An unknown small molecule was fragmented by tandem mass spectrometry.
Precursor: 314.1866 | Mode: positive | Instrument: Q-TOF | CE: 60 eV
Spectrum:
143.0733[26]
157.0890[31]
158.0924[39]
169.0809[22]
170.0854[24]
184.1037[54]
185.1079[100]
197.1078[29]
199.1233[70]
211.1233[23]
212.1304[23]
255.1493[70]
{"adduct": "[M+H]+", "formula": "C18H23N3O2", "smiles": "CCc1cc(N2CCCC(O)(CC(N)=O)C2)c2ccccc2n1"}
